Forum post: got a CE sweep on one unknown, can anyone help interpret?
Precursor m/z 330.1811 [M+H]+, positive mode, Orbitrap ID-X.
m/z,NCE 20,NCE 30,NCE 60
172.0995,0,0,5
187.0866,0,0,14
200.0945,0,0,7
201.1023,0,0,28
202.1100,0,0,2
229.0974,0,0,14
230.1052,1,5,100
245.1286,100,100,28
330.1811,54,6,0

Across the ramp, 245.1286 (C14H17N2O2+) is the base peak at the low end and 230.1052 (C13H14N2O2+) at the high end.
Top-ranked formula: C18H23N3O3. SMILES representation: COc1cc(OC)c2nc(C)c3c(c2c1)CN(C(=O)NC(C)C)C3.
